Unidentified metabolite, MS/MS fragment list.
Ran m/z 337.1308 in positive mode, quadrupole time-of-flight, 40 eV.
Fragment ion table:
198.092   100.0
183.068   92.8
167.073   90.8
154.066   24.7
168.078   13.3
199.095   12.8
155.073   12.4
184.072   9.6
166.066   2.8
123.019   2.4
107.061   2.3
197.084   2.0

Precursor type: [M+H]+
Mass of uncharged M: 336.1222
Assign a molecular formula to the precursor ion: C18H17N4O3+
Which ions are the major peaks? 198.092 C13H12NO+; 183.068 C10H7N4+; 167.073 C12H9N+; 155.073 C11H9N+; 154.066 C11H8N+
Give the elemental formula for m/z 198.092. C13H12NO+
Neutral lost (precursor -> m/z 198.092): C5H5N3O2
What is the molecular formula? C18H16N4O3
What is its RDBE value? 13
Notes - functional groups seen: amide; methoxy; benzene ring; pyridine
Proposed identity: N-[(2-methoxyphenyl)(pyridin-2-yl)methyl]-6-oxo-1,6-dihydropyridazine-3-carboxamide
Proposed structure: COc1ccccc1C(NC(=O)c1ccc(=O)[nH]n1)c1ccccn1
